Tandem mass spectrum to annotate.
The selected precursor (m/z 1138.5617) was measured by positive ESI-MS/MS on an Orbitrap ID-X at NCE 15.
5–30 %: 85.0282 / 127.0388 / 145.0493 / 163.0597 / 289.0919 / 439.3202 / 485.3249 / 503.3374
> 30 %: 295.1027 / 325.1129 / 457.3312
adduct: [M+NH4]+
formula: C53H84O25
smiles: CC1(C)CCC2(C(=O)OC3OC(COC4OC(CO)C(O)C(O)C4O)C(O)C(OC4OC(CO)C(O)C(O)C4O)C3O)C(O)CC3(C)C(=CCC4C5(C)CCC(OC6OCC(O)C(O)C6O)C(C)(C(=O)O)C5CCC43C)C2C1
name: Saponarioside G
